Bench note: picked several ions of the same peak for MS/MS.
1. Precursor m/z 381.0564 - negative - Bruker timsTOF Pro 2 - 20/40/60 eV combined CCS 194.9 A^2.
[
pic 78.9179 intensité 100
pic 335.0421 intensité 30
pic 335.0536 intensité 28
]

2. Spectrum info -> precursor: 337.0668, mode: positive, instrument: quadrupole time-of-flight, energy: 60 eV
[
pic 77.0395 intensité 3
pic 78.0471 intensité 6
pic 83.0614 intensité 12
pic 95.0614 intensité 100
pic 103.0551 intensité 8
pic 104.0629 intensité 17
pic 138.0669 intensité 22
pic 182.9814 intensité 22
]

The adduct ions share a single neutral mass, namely 336.0582 from 381.0564 as [M+HCOO]-, 336.0595 from 337.0668 as [M+H]+.
{"formula": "C14H17BrN4O", "fragments": "from the [M+H]+ precursor, 182.9814 C8H8Br+, 138.0669 C6H8N3O+, 104.0629 C8H8+, 95.0614 C5H7N2+, 83.0614 C4H7N2+", "smiles": "Cc1cccc(CNC(=O)NCc2ccnn2C)c1Br"}
